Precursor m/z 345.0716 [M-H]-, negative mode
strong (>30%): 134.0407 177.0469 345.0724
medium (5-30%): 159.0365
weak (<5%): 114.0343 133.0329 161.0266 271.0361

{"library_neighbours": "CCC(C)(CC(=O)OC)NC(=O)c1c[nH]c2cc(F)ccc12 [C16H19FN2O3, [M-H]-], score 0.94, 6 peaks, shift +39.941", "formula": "C17H15FN2O3S", "fragments": "177.0469 C9H6FN2O-; 159.0365 C9H4FN2-; 134.0407 C8H5FN-; 114.0343 C8H4N-", "groups": "ester; amide; methoxy; benzene ring; indole; thiophene; aryl fluoride", "smiles": "C(=O)(CC(NC(=O)c1c[nH]c2ccc(F)cc12)c1cccs1)OC", "instrument": "Bruker timsTOF Pro 2", "collision_energy": "20/40/60 eV combined", "ccs": "181.2"}
